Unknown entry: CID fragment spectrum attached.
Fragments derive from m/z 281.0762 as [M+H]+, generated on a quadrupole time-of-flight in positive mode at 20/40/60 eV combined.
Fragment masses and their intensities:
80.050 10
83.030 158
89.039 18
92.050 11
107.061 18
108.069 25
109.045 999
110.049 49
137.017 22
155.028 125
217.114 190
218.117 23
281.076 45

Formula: C13H13FN2O2S
Smiles: Cc1cccnc1NS(=O)(=O)Cc1cccc(F)c1
